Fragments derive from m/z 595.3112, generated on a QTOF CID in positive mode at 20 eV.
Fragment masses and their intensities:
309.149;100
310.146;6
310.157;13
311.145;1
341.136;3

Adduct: [2M+Na]+
Formula: C13H20F2N4O
